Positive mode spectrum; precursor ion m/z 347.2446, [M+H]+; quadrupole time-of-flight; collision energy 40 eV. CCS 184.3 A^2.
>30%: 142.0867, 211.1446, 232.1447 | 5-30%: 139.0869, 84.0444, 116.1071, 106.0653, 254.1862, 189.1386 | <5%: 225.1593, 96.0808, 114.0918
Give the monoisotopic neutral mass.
346.2369
Major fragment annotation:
232.1447 C13H18N3O+, 211.1446 C11H19N2O2+, 142.0867 C7H12NO2+
What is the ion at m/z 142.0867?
C7H12NO2+
Empirical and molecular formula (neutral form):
C19H30N4O2
Unsaturation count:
7
Which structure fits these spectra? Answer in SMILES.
CC1CN(C(=O)NC2CCN(CCc3ccncc3)CC2)CC(C)O1
